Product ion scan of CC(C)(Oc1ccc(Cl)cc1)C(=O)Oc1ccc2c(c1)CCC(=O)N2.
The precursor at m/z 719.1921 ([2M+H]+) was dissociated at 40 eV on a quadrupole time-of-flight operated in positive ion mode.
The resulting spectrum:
360.101:100
204.102:4
162.056:3
232.098:3
